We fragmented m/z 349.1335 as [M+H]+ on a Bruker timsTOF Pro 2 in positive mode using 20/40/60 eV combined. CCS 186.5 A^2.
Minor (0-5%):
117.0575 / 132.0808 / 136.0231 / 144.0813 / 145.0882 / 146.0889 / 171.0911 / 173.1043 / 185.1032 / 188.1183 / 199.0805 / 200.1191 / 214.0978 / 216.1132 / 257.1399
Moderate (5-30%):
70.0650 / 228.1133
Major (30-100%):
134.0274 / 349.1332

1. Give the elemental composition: C16H20N4O3S
2. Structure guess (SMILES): Cc1ccc(-n2cc(NC(=O)CN3CCCS3(=O)=O)cn2)c(C)c1
